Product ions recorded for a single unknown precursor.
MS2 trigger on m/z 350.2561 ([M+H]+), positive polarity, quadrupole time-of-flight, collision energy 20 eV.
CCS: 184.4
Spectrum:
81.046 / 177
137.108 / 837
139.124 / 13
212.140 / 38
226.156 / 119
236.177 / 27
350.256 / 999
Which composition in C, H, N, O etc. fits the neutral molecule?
C18H31N5O2
Notes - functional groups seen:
amide; methoxy; secondary amine; tertiary amine; piperazine; pyrrolidine; pyrazole
Compound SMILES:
COC1CNC(C(=O)N2CCN(Cc3cnn(C(C)(C)C)c3)CC2)C1
